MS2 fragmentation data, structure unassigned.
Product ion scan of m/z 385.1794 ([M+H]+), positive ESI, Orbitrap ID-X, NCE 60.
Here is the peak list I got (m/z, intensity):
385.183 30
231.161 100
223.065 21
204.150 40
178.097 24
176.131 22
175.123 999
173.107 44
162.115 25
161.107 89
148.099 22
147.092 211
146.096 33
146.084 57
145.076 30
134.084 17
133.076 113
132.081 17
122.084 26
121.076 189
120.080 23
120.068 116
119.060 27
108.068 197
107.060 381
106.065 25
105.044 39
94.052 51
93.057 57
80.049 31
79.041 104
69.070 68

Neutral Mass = 384.1732
Fragments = 175.123 C11H15N2+; 147.092 C9H11N2+; 133.076 C8H9N2+; 121.076 C7H9N2+; 120.068 C7H8N2+; 108.068 C6H8N2+; 107.060 C6H7N2+; 79.041 C5H5N+
Formula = C19H24N6OS
Groups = aniline nitrogen; pyridine; piperidine; pyrimidine
Smiles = CCc1cc(=O)n2nc(N(C)CC3CCN(c4ccncc4)CC3)sc2n1
